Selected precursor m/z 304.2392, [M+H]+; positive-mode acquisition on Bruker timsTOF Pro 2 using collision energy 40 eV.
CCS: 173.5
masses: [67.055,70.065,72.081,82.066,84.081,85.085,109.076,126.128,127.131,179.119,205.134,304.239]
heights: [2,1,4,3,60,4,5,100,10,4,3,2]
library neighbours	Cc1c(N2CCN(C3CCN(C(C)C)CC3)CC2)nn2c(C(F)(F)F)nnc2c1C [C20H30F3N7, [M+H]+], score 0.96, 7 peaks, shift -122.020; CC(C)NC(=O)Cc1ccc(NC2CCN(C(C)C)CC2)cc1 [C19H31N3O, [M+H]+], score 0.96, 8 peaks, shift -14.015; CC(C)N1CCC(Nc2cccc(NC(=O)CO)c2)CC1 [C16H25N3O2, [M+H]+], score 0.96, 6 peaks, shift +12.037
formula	C18H29N3O
diagnostic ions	84.081 = tetrahydropyridinium (piperidine type)
smiles	CCCC(=O)Nc1cccc(NC2CCN(C(C)C)CC2)c1
